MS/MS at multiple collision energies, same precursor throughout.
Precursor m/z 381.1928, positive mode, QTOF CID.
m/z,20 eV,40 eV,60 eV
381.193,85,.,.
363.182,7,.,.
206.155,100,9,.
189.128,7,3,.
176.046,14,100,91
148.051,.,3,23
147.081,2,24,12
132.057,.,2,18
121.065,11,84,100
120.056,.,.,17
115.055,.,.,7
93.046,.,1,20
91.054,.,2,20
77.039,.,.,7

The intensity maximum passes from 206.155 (C13H20NO+) at low energy to 121.065 (C8H9O+) at high energy.
What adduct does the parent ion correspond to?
[M+H]+
Which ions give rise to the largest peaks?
206.155 C13H20NO+, 176.046 C8H6N3O2+, 148.051 C7H6N3O+, 147.081 C10H11O+, 132.057 C7H6N3+, 121.065 C8H9O+, 120.056 C6H6N3+, 91.054 C7H7+
Top-ranked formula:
C21H24N4O3
Candidate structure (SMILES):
COc1ccc(C2CCCCCN2C(=O)c2cnc3c(cnn3C)c2O)cc1
